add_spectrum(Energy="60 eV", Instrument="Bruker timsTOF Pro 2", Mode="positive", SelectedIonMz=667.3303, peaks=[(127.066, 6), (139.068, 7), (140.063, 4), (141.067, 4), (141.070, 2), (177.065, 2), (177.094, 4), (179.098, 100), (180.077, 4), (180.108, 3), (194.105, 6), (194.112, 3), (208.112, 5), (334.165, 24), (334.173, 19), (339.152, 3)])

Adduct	[2M+H]+
Formula	C16H20FN5O2
Smiles	Cc1cnc(NC2CCN(c3cc(=O)n(C)c(=O)n3C)C2)c(F)c1
